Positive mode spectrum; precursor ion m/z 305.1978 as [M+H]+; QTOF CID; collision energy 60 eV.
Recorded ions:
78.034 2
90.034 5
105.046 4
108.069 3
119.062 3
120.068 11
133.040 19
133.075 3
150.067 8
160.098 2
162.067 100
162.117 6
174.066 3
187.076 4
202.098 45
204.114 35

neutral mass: 304.1899
formula: C16H24N4O2
rdbe: 7
groups: alcohol; aniline nitrogen; urea; pyridine; piperidine; pyrrolidine
smiles: O=C(NCc1ccnc(N2CCCC2)c1)N1CCC(O)CC1
name: 4-hydroxy-N-{[2-(pyrrolidin-1-yl)pyridin-4-yl]methyl}piperidine-1-carboxamide
